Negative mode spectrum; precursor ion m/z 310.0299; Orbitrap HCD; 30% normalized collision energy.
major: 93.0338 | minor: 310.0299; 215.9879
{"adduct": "[M-H]-", "formula": "C14H14ClNO3S", "precursor_ion": "C14H13ClNO3S-", "rdbe": "8", "smiles": "N(c1cccc(Cl)c1)S(=O)(=O)CCOc1ccccc1"}
